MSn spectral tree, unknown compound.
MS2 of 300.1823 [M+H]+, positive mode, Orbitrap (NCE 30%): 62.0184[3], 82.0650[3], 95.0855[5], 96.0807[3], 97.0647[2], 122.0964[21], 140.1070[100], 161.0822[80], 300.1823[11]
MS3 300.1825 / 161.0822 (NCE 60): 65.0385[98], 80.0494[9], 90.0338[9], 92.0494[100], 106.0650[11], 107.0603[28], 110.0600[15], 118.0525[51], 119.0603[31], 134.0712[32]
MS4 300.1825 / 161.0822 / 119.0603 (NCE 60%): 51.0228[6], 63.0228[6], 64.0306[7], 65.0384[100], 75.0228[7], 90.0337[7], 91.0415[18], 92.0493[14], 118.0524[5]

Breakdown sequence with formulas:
C16H22N5O+, minus C8H13NO gives C8H9N4+, minus CH2N2 gives C7H7N2+
FORMULA: C16H21N5O
NAME: 3-(piperidin-4-yl)-N-[4-(4H-1,2,4-triazol-3-yl)phenyl]propanamide
SMILES: O=C(CCC1CCNCC1)Nc1ccc(-c2ncn[nH]2)cc1
